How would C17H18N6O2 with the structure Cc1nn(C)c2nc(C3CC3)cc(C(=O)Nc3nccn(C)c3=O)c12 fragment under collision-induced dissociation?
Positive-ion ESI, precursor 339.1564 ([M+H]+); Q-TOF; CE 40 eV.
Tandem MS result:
S over 30%:
186.1037 [C11H12N3+],311.1623 [C16H19N6O+]
M 5 to 30%:
171.0799,214.0992 [C12H12N3O+],188.1188 [C11H14N3+],117.0576,172.0872 [C10H10N3+],284.1506
